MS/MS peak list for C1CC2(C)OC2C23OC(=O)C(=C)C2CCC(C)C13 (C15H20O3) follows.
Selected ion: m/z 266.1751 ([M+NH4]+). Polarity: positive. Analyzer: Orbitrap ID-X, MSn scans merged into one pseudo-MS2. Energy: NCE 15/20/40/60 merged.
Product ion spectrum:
231.1385:32 189.0913:100 185.1328:80 161.0963:24 143.0857:71 131.0857:50 128.0622:73 105.0699:29
